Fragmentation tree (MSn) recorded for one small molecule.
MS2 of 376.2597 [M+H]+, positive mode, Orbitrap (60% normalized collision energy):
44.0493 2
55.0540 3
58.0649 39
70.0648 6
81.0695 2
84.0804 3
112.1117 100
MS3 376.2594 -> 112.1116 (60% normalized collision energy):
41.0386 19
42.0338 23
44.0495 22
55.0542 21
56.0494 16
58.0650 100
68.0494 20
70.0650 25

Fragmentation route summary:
C21H34N3O3+ -(C14H20N2O3)-> C7H14N+
Q: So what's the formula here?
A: C21H33N3O3
Q: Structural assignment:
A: COc1ccc(OC)c(CC(=O)N2CCN(CC3CCCCN3C)CC2)c1
